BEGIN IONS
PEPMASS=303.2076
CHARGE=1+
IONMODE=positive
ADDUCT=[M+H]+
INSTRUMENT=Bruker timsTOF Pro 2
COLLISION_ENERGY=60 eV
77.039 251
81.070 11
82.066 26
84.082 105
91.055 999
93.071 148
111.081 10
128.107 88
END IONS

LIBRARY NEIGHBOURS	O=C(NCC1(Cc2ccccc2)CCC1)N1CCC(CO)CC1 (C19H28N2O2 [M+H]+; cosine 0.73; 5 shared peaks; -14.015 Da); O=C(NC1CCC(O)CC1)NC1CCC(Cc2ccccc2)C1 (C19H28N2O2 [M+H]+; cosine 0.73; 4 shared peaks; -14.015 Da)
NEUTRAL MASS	302.1994
CANDIDATE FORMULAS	C11H26N8S (+0.7 ppm), C16H31O3P (-2.5 ppm), C18H26N2O2 (+3.0 ppm), C13H24F2N6 (-9.0 ppm); 12 CHNOPSFCl formulas within 10 ppm
FORMULA	C18H26N2O2
RDBE	7
GROUPS	alcohol; urea; benzene ring; piperidine; pyrrolidine
SMILES	CCC(Cc1ccccc1)NC(=O)N1C2CCC1CC(O)C2
